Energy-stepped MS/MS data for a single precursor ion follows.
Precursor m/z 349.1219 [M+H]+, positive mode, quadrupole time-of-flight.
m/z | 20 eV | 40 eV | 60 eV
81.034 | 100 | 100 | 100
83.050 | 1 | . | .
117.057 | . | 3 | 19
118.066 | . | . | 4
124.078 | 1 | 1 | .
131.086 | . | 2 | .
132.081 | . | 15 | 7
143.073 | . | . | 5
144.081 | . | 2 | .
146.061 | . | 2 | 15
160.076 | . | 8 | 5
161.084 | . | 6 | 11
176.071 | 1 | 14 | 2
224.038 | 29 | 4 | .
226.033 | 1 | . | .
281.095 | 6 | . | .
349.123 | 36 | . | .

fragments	224.038 C10H10NO3S+, 161.084 C10H11NO+, 146.061 C9H8NO+, 132.081 C9H10N+, 117.057 C8H7N+, 81.034 C5H5O+
formula	C17H20N2O4S
smiles	CCN(Cc1ccoc1)S(=O)(=O)c1ccc2c(c1)C(C)(C)C(=O)N2
name	N-ethyl-N-[(furan-3-yl)methyl]-3,3-dimethyl-2-oxo-2,3-dihydro-1H-indole-5-sulfonamide
